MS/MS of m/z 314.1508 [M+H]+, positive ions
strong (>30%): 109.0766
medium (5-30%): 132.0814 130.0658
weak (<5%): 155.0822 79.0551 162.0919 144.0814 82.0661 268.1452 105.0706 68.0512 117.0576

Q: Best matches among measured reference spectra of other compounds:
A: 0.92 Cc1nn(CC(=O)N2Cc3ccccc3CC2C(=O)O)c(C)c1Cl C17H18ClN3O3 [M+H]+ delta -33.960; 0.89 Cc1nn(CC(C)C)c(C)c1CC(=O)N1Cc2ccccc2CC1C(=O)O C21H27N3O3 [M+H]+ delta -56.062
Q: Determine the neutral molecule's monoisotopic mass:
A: 313.1426
Q: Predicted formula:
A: C17H19N3O3
Q: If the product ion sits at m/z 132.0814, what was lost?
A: C8H10N2O3
Q: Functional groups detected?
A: carboxylic acid; amide; benzene ring; pyrazole
Q: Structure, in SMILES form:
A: Cc1cc(C)n(CC(=O)N2Cc3ccccc3CC2C(=O)O)n1
Q: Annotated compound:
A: 2-[2-(3,5-dimethyl-1H-pyrazol-1-yl)acetyl]-1,2,3,4-tetrahydroisoquinoline-3-carboxylic acid
Q: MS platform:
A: Bruker timsTOF Pro 2
Q: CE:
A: 40 eV
Q: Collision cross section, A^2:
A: 172.3
